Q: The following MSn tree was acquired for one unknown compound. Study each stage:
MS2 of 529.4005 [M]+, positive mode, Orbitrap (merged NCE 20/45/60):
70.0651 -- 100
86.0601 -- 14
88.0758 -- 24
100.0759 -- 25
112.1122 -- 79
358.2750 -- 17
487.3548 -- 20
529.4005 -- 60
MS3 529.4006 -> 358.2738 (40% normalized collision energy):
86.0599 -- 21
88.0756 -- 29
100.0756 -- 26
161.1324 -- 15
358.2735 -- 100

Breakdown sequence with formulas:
C32H53N2O4+ -(C9H17NO2)-> C23H36NO2+
FORMULA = C32H53N2O4+
NAME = Rocuronium
SMILES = C=CC[N+]1(C2CC3C4CCC5CC(O)C(N6CCOCC6)CC5(C)C4CCC3(C)C2OC(C)=O)CCCC1
